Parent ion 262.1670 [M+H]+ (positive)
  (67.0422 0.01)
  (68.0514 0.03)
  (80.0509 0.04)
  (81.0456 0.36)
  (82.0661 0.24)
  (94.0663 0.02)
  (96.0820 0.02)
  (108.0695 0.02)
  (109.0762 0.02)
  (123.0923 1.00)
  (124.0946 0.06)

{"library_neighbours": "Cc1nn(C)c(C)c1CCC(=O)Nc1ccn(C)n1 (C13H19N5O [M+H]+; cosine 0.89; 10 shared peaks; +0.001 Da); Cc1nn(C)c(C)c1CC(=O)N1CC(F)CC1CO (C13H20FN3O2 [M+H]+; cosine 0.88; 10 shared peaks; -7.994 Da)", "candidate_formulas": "C10H20FN5O2 (-1.5 ppm), C13H19N5O (+2.9 ppm), C12H23NO5 (+8.0 ppm); 8 CHNOPSFCl formulas within 10 ppm", "formula": "C13H19N5O", "fragments": "123.0923 C7H11N2+; 81.0456 C4H5N2+; 80.0509 C5H6N+; 68.0514 C4H6N+", "name": "N-methyl-N-[(1H-pyrazol-3-yl)methyl]-2-(1,3,5-trimethyl-1H-pyrazol-4-yl)acetamide", "smiles": "Cc1nn(C)c(C)c1CC(=O)N(C)Cc1cc[nH]n1", "instrument": "Bruker timsTOF Pro 2", "collision_energy": "60 eV", "ccs": "163.7"}
